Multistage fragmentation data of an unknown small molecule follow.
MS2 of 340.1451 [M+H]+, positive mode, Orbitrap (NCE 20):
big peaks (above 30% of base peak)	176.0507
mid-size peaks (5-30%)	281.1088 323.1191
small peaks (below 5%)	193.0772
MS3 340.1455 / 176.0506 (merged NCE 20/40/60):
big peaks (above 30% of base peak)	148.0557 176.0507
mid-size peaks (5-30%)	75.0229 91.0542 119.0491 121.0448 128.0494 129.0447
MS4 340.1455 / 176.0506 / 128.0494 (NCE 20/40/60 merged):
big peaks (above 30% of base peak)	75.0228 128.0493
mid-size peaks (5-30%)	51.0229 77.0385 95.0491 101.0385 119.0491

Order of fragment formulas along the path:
C19H19FN3O2+, minus C9H12N2O gives C10H7FNO+, minus CHFO gives C9H6N+
Deduce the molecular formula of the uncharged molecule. C19H18FN3O2
Q: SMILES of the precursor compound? Cn1cc(C(=O)NC(CC(N)=O)c2ccccc2)c2cc(F)ccc21
